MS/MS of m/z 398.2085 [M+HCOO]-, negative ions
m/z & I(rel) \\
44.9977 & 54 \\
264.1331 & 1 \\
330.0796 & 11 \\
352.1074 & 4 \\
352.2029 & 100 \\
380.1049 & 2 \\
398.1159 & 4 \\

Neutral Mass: 353.2103
Candidate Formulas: C21H27N3O2 (-0.1 ppm), C16H27F4N3O (+3.6 ppm), C19H32NO3P (-4.8 ppm); 14 CHNOPSFCl formulas within 5 ppm
Formula: C21H27N3O2
Fragments: 352.2029 C21H26N3O2-
Groups: amide, methoxy, aniline nitrogen, benzene ring, pyrrolidine
Smiles: COc1ccccc1N1CCC(CNC(=O)c2cc3c([nH]2)CCCC3)C1
Instrument: Orbitrap ID-X
Collision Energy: NCE 15
